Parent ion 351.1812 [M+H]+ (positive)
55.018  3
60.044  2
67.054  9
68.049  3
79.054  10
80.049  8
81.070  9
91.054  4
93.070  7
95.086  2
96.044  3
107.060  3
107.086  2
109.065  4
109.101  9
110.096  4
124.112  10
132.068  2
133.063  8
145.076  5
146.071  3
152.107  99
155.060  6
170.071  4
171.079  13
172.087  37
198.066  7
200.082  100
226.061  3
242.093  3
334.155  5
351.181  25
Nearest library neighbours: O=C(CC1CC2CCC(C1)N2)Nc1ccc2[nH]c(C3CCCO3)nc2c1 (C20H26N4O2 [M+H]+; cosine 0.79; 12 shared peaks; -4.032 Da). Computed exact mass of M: 350.1743. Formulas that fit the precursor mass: C20H30OS2 (+0.3 ppm), C20H22N4O2 (-1.0 ppm), C11H24FN8O2P (-1.3 ppm); 23 CHNOPSFCl formulas within 5 ppm. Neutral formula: C20H22N4O2. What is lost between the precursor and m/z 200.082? C9H13NO. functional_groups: amide, secondary amine, benzene ring, piperidine, pyrrolidine, furan, imidazole. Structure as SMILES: O=C(CC1CC2CCC(C1)N2)Nc1ccc2nc(-c3ccco3)[nH]c2c1. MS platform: Orbitrap ID-X, MSn scans merged into one pseudo-MS2. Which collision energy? stepped or merged NCE 20/30/40/60.
